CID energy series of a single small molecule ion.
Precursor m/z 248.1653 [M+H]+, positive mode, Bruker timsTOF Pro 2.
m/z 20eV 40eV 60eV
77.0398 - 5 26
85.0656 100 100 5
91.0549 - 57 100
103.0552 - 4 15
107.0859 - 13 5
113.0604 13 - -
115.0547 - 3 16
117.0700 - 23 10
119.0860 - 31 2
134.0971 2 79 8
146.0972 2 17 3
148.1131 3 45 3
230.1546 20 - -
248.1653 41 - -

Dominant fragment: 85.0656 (C5H9O+) at low energy, 91.0549 (C7H7+) at high energy.
fragments	230.1546 C15H20NO+; 148.1131 C10H14N+; 146.0972 C10H12N+; 134.0971 C9H12N+; 119.0860 C9H11+; 117.0700 C9H9+; 115.0547 C9H7+; 113.0604 C6H9O2+
formula	C15H21NO2
name	N-(3-ethyl-4-methylphenyl)-3-methyloxolane-3-carboxamide
smiles	CCc1cc(NC(=O)C2(C)CCOC2)ccc1C
